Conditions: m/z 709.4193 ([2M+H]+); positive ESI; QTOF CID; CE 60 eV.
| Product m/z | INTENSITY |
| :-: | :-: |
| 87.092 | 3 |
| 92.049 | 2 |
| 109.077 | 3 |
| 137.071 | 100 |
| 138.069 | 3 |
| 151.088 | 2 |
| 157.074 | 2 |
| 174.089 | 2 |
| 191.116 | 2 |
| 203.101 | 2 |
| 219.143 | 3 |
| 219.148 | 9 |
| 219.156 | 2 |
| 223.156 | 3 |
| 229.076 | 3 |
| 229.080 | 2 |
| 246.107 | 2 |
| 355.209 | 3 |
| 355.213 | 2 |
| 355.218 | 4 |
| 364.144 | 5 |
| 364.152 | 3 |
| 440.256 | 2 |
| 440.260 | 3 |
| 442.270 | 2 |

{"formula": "C20H26N4O2", "fragments": "219.148 C13H19N2O+; 137.071 C7H9N2O+", "smiles": "CC(C)c1[nH]ncc1C(=O)NC1CCN(C(=O)CCc2ccccc2)C1"}
